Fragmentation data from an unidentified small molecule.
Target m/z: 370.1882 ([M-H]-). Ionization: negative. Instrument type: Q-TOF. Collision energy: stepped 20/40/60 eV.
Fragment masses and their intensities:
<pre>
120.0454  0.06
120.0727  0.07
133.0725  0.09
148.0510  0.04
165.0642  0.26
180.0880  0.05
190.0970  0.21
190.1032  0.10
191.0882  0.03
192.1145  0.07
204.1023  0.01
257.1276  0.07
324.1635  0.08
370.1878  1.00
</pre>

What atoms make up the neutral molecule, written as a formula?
C19H25N5O3
Please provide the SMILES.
COc1cccc(CCC(=O)N2CCC(C3CC3)C2c2n[nH]c(=O)n2C)n1
